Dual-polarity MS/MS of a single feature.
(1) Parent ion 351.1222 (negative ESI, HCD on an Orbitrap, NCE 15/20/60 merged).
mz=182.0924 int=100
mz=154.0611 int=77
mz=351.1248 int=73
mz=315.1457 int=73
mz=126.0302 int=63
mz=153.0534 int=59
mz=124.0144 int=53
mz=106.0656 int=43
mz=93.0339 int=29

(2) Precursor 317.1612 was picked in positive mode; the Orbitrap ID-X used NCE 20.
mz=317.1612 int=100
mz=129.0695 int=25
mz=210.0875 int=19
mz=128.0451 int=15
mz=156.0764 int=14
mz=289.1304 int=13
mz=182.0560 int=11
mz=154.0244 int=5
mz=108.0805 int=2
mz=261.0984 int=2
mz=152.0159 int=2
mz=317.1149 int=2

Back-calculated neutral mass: 316.1528 from 351.1222 as [M+Cl]-; 316.1539 from 317.1612 as [M+H]+.
What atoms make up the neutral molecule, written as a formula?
C16H20N4O3
Fragmentation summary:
from the [M+Cl]- precursor, 315.1457 C16H19N4O3-, 182.0924 C8H12N3O2-, 106.0656 C7H8N-
Structure, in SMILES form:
c1(OCC)ncc(NC(=O)Nc2ccccc2C)c(OCC)n1
